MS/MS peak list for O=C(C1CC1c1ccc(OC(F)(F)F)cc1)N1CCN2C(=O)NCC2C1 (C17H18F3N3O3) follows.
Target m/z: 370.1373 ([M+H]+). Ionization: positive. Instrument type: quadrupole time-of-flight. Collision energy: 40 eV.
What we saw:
| M/Z | norm. int. |
| :--- | :--- |
| 97.0762 | 4 |
| 99.0553 | 5 |
| 111.0558 | 6 |
| 113.0716 | 4 |
| 115.0546 | 100 |
| 125.0718 | 4 |
| 133.0448 | 3 |
| 135.0607 | 15 |
| 140.0823 | 3 |
| 142.0980 | 91 |
| 143.0496 | 61 |
| 145.0455 | 13 |
| 171.0556 | 7 |
| 175.0368 | 3 |
| 189.0355 | 9 |
| 201.0529 | 37 |
| 209.0412 | 45 |
| 211.0374 | 44 |
| 229.0478 | 53 |
| 239.0429 | 19 |
Ion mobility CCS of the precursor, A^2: 187.7
